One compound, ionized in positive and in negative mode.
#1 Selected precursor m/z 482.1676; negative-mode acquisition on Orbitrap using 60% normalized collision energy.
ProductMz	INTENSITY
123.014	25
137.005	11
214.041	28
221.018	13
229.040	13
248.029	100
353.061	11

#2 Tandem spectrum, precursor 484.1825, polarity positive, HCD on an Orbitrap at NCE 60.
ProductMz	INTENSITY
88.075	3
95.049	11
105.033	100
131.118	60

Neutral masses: 483.1749 from 482.1676 as [M-H]-, 483.1752 from 484.1825 as [M+H]+.
Provide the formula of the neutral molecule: C26H30ClN3O2S
Proposed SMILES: CCc1cc(C(c2ccc(Cl)cc2)N2CCN(CCO)CC2)c(NC(=O)c2ccccc2)s1
